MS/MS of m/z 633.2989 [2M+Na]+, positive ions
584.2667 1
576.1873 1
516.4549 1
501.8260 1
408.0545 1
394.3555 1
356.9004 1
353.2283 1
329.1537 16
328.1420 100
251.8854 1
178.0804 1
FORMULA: C16H20FN3O2
INSTRUMENT: Bruker timsTOF Pro 2
COLLISION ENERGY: 20 eV
CCS: 251.7
